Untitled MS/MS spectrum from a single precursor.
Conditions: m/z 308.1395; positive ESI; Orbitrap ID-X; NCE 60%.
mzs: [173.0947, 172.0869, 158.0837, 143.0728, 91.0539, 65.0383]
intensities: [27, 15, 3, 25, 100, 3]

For [M+H]+ the neutral molecule weighs 308.1395 - 1.0073 = 307.1322.
Even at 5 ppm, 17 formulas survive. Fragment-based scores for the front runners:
C18H17N3O2 +0.5 ppm, 100%
C11H17N9S -1.8 ppm, 100%
C13H18ClN7 +3.3 ppm, 100%
C18H17N3O2 and C11H17N9S tie on the fragments. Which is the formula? C18H17N3O2 (+0.5 ppm, RDBE 12).
Which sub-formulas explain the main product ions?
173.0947 C10H11N3+, loss of C8H7O2
172.0869 C10H10N3+, loss of C8H8O2
158.0837 C10H10N2+, loss of C8H8NO2
143.0728 C10H9N+, loss of C8H9N2O2
91.0539 C7H7+, loss of C11H11N3O2; benzyl/tropylium
Product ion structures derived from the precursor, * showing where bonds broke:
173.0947 *NNc1cc(C)nc2ccccc12
172.0869 *NNc1cc(C)nc2ccccc12
158.0837 *Nc1cc(C)nc2ccccc12
143.0728 *c1cc(C)nc2ccccc12
The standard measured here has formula C18H17N3O2 and structure Cc1cc(NNC(=O)OCc2ccccc2)c2ccccc2n1.
